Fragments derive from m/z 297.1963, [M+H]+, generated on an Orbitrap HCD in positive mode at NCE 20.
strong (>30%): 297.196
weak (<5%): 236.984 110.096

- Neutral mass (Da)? 296.1889
- Formula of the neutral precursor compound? C19H24N2O
- Major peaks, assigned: 110.096 C7H12N+
- Any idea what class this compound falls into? Isoquinolines and derivatives / Isoquinolones and derivatives
- Compound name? Palonosetron
- Connectivity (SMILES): O=C1c2cccc3c2C(CCC3)CN1C1CN2CCC1CC2
